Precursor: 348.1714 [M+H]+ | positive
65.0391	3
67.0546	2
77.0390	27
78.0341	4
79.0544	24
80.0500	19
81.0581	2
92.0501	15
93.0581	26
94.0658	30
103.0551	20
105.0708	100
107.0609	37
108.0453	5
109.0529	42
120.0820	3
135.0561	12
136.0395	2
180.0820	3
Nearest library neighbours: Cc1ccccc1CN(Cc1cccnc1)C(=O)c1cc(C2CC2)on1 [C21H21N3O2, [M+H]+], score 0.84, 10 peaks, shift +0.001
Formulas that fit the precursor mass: C18H22FN3O3 (-1.1 ppm), C21H21N3O2 (+2.2 ppm), C11H28ClFN5O2P (-3.4 ppm), C18H22F5N (-9.0 ppm); 52 CHNOPSFCl formulas within 10 ppm
Which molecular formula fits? C21H21N3O2
Which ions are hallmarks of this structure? 77.0390 = phenyl
Any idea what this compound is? 1-methyl-N-[(2-methylphenyl)methyl]-2-oxo-N-[(pyridin-3-yl)methyl]-1,2-dihydropyridine-4-carboxamide
Connectivity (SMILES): Cc1ccccc1CN(Cc1cccnc1)C(=O)c1ccn(C)c(=O)c1
MS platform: Bruker timsTOF Pro 2
Which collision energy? 60 eV
Collision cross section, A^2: 187.1
